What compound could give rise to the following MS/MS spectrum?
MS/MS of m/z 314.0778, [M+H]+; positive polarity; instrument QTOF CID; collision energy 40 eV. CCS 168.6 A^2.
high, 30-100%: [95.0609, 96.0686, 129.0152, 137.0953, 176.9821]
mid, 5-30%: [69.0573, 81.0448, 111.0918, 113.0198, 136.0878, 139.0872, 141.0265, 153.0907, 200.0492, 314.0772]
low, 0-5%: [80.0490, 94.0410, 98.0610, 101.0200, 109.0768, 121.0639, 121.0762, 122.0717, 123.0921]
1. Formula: C13H13F2N3O2S
2. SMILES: c1(F)ccc(S(=O)(=O)Nc2cc(CC)nc(C)n2)c(F)c1
